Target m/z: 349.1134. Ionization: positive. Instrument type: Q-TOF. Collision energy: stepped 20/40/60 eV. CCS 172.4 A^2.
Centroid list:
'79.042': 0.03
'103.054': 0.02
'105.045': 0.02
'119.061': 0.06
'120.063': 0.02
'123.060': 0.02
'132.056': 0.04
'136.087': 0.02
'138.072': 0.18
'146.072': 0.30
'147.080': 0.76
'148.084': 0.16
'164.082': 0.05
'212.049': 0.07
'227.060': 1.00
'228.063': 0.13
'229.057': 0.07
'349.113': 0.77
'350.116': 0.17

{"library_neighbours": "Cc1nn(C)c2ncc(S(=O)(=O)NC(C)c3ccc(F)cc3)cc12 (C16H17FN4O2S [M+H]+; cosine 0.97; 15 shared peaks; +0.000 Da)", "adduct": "[M+H]+", "neutral_mass": "348.1056", "candidate_formulas": "C16H23ClFO3P (+1.1 ppm), C16H17FN4O2S (+1.4 ppm), C10H20Cl2F2N6O (+5.0 ppm); 99 CHNOPSFCl formulas within 10 ppm", "formula": "C16H17FN4O2S", "fragments": "212.049 C8H10N3O2S+; 146.072 C8H8N3+; 138.072 C8H9FN+; 132.056 C7H6N3+", "smiles": "Cc1nn(C)c2ncc(S(=O)(=O)NC(C)c3cccc(F)c3)cc12", "name": "N-[1-(3-fluorophenyl)ethyl]-1,3-dimethyl-1H-pyrazolo[3,4-b]pyridine-5-sulfonamide"}
